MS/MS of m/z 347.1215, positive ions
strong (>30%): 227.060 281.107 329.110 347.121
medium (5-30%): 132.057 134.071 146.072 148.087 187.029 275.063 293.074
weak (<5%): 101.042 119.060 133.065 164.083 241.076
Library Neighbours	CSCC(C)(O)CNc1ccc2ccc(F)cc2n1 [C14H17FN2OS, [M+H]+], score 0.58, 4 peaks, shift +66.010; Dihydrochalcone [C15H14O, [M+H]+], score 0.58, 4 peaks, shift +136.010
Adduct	[M+H]+
Formula	C13H22N4O3S2
Smiles	CSCC(C)(O)CNc1ccc(S(=O)(=O)NCC2CC2)nn1
Instrument	Bruker timsTOF Pro 2
Collision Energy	stepped 20/40/60 eV
Ccs	186.3
